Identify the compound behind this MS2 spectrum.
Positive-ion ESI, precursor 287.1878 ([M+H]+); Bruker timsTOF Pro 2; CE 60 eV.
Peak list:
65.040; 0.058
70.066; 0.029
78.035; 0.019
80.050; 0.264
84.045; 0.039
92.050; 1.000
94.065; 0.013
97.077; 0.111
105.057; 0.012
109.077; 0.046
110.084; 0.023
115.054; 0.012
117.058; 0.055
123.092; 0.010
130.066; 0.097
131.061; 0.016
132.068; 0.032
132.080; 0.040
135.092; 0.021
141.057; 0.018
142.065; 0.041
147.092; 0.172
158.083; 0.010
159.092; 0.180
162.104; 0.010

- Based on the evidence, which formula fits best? C16H22N4O
- Which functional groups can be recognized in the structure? methoxy, tertiary amine, pyridine, pyrrolidine, imidazole
- Connectivity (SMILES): COC1CC(c2nc(C)c(C)[nH]2)N(Cc2ccccn2)C1
- Annotated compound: 2-{[(2S,4R)-2-(4,5-dimethyl-1H-imidazol-2-yl)-4-methoxypyrrolidin-1-yl]methyl}pyridine
